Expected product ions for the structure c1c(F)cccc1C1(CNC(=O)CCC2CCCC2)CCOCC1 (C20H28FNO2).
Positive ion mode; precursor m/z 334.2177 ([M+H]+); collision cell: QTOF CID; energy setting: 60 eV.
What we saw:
160.068 | 121 <C11H9F+>; 159.061 | 54 <C11H8F+>; 149.076 | 104 <C10H10F+>; 147.061 | 364 <C10H8F+>; 146.053 | 146 <C10H7F+>; 135.060 | 74 <C9H8F+>; 133.045 | 99 <C9H6F+>; 127.055 | 117 <C10H7+>; 123.061 | 64 <C8H8F+>; 109.045 | 999 <C7H6F+>; 107.086 | 85 <C8H11+>; 105.070 | 48 <C8H9+>; 91.055 | 156 <C7H7+>; 81.070 | 224 <C6H9+>; 79.055 | 820 <C6H7+>; 77.039 | 236 <C6H5+>
